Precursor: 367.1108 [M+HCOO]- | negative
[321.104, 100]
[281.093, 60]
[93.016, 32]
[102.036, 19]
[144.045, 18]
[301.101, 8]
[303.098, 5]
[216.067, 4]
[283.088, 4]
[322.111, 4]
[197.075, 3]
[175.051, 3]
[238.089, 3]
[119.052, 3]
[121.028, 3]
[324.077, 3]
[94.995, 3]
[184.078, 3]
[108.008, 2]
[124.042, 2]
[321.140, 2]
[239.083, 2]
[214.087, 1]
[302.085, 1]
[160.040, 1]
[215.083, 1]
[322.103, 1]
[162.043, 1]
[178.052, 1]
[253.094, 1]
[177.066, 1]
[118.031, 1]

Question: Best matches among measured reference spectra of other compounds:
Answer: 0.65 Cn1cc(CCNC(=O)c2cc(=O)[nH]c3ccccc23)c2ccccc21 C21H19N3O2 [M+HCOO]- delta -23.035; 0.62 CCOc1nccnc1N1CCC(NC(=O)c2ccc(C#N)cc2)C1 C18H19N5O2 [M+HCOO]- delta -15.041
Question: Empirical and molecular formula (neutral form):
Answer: C16H16F2N2O3
Question: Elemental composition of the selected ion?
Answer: C17H17F2N2O5-
Question: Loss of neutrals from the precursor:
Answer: CH2O2 (formic acid from the adduct) to 321.104
Question: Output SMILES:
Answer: O=C(CCc1ncc(-c2ccccc2)o1)N1CC(O)(C(F)F)C1
Question: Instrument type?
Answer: Bruker timsTOF Pro 2
Question: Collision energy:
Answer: stepped 20/40/60 eV
Question: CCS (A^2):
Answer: 183.2
